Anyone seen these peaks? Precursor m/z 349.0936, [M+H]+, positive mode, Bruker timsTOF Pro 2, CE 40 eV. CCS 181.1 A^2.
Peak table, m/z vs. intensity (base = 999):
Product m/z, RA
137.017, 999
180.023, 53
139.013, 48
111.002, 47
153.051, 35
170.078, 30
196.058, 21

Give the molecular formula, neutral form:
C16H14F2N4OS
What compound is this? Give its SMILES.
O=C(NCc1cn2ccsc2n1)N1CCc2c(F)ccc(F)c2C1
